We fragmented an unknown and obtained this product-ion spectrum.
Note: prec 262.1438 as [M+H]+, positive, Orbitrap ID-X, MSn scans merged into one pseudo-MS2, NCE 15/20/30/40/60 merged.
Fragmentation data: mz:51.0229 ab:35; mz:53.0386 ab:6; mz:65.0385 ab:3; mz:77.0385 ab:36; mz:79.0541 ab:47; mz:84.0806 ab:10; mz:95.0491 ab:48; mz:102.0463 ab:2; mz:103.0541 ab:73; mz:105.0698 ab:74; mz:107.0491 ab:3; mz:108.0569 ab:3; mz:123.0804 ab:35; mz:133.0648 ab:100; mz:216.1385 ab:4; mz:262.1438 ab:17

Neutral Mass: 261.1365
Precursor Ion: C15H20NO3+
Fragments: 133.0648 C9H9O+, 105.0698 C8H9+, 103.0541 C8H7+, 95.0491 C6H7O+, 84.0806 C5H10N+, 79.0541 C6H7+, 77.0385 C6H5+, 51.0229 C4H3+
Diagnostic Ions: 84.0806 = tetrahydropyridinium (piperidine type), 77.0385 = phenyl
Formula: C15H19NO3
Rdbe: 7
Groups: carboxylic acid; amide; benzene ring; piperidine
Smiles: Cc1cc(C)cc(C(=O)N2CCCCC2C(=O)O)c1
Name: 1-(3,5-DIMETHYLBENZOYL)PIPERIDINE-2-CARBOXYLIC ACID
